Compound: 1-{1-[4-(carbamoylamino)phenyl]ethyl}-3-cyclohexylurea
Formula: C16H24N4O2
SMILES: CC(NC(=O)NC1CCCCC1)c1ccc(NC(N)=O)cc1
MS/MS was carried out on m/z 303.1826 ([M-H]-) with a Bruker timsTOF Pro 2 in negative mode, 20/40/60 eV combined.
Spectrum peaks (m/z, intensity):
118.0665, 1.000 "C8H8N-";
141.1033, 0.661 "C7H13N2O-";
161.0723, 0.842 "C9H9N2O-";
303.1844, 0.357 "C16H23N4O2-"
CCS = 176.9
